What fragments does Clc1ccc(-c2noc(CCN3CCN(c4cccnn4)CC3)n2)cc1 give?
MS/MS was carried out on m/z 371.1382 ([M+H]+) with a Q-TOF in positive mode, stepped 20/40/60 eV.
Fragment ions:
80.051 24 C5H6N+
82.067 57 C5H8N+
96.057 85 C4H6N3+
120.057 55
122.072 896
148.088 652
177.114 999
371.139 586 C18H20ClN6O+
